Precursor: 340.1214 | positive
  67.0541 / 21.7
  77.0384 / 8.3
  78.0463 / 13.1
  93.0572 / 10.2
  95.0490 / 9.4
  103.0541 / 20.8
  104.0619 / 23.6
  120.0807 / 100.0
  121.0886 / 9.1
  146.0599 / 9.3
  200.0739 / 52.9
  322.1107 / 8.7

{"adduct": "[M+H]+", "neutral_mass": "339.1140", "formula": "C16H21NO5S", "fragments": "200.0739 C9H14NO2S+, 120.0807 C8H10N+, 104.0619 C8H8+, 103.0541 C8H7+, 67.0541 C5H7+", "diagnostic_ions": "77.0384 = phenyl", "smiles": "CS(=O)(=O)CCc1ccc(NC(=O)C2(C(=O)O)CCCC2)cc1", "instrument": "Orbitrap ID-X, MSn scans merged into one pseudo-MS2", "collision_energy": "merged NCE 15/20/40/60"}
